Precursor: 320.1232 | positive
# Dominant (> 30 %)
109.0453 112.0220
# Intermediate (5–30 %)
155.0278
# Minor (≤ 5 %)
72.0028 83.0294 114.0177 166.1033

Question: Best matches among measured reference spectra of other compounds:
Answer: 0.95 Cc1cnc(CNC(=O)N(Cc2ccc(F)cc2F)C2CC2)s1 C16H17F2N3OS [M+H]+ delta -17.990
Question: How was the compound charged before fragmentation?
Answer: [M+H]+
Question: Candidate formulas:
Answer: C16H18FN3OS (+1.4 ppm), C14H20F2NO3P (+3.2 ppm), C19H17N3S (+5.0 ppm), C13H22NO6P (-8.0 ppm); 49 CHNOPSFCl formulas within 10 ppm
Question: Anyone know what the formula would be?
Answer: C16H18FN3OS
Question: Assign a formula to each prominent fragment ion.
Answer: 155.0278 C6H7N2OS+; 112.0220 C5H6NS+; 109.0453 C7H6F+
Question: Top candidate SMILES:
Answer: Cc1csc(CNC(=O)N(Cc2ccccc2F)C2CC2)n1
Question: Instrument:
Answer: Bruker timsTOF Pro 2
Question: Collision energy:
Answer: 40 eV
Question: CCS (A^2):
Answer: 170.7
